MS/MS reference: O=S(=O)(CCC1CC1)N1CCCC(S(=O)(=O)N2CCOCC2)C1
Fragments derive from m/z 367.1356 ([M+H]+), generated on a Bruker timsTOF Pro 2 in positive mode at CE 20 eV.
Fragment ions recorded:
m/z 84.082:14[C5H10N+] 148.043:10[C5H10NO2S+] 152.144:18 162.060:5[C6H12NO2S+] 216.106:100[C10H18NO2S+] 235.112:18[C9H19N2O3S+] 303.173:10 367.136:7[C14H27N2O5S2+]
CCS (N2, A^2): 189.9
